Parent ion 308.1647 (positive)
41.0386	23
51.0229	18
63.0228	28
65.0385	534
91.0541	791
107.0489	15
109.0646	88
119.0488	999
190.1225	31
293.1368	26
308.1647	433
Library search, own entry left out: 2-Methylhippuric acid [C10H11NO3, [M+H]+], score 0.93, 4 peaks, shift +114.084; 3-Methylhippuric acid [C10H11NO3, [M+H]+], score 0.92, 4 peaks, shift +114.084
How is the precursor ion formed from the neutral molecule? [M+H]+
exact_mass_neutral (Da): 307.1572
MolecularFormula: C20H21NO2
Proposed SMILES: c12ccc(OC(=O)c3cccc(C)c3)cc1C(C)=CC(C)(C)N2
So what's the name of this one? 2,2,4-trimethyl-1,2-dihydro-6-quinolinyl 3-methylbenzoate
Which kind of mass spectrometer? Orbitrap ID-X, MSn scans merged into one pseudo-MS2
Which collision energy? stepped or merged NCE 20/30/40/60
